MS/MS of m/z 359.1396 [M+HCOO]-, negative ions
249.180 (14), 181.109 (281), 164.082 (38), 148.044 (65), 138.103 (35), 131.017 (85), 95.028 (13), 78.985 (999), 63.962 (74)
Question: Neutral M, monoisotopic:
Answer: 314.1413
Question: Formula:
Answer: C13H22N4O3S
Question: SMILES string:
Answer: c1(NC(=O)NC2(C)CCS(=O)(=O)C2)cn(C)nc1C(C)C
Question: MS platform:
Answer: Bruker timsTOF Pro 2
Question: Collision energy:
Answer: 40 eV
Question: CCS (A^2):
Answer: 200.8
